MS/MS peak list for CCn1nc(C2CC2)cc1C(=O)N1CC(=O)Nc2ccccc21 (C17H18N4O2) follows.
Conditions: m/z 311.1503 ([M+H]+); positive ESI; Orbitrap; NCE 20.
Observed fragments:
#m/z,intensity,ion
147.0552,163,C8H7N2O+
149.1073,25,
153.0657,160,
163.0865,205,C9H11N2O+
175.0502,90,C9H7N2O2+
181.0971,47,
198.0218,30,
283.1553,37,C16H19N4O+
311.1500,1000,C17H19N4O2+
